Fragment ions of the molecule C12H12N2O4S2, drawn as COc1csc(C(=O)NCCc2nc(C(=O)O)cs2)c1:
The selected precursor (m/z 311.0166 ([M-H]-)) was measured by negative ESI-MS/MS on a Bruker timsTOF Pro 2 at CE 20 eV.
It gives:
<data>
<peak mz="267.0264" intensity="100" label="C11H11N2O2S2-"/>
<peak mz="180.0130" intensity="81"/>
<peak mz="252.0029" intensity="11" label="C10H8N2O2S2-"/>
<peak mz="233.0392" intensity="10"/>
<peak mz="156.0127" intensity="9" label="C6H6NO2S-"/>
<peak mz="226.0003" intensity="7"/>
<peak mz="311.0154" intensity="5" label="C12H11N2O4S2-"/>
<peak mz="219.0224" intensity="5"/>
<peak mz="179.0280" intensity="4"/>
<peak mz="218.0157" intensity="4"/>
<peak mz="235.0006" intensity="3" label="C10H7N2OS2-"/>
<peak mz="164.9892" intensity="3" label="C7H3NO2S-"/>
<peak mz="182.0286" intensity="2" label="C8H8NO2S-"/>
</data>
